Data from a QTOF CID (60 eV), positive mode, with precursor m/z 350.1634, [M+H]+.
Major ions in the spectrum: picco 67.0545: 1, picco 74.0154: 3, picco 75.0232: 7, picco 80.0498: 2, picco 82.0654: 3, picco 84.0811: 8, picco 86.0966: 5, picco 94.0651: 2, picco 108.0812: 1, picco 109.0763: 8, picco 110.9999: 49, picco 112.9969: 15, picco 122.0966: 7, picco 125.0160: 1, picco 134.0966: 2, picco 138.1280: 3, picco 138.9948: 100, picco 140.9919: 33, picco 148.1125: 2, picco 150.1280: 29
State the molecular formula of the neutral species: C18H24ClN3O2. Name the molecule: 1'-(2-chlorobenzoyl)-[1,4'-bipiperidine]-4'-carboxamide. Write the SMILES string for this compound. NC(=O)C1(N2CCCCC2)CCN(C(=O)c2ccccc2Cl)CC1.
